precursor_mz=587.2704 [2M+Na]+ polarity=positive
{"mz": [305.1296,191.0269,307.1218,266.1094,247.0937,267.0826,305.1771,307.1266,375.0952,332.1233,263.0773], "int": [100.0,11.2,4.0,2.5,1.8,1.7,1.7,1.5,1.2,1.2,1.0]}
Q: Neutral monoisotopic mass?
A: 282.1402
Q: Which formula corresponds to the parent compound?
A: C14H22N2O2S
Q: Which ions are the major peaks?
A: 305.1296 C14H22N2NaO2S+
Q: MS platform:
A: Bruker timsTOF Pro 2
Q: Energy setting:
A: 60 eV
Q: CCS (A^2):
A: 243.6
